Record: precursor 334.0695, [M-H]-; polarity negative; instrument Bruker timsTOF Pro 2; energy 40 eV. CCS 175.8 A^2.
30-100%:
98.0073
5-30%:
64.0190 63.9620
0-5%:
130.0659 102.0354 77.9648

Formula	C15H17N3O2S2
Rdbe	9
Smiles	c1(CS(=O)(=O)NC(C)(C)c2ncc(C)s2)cccc(C#N)c1
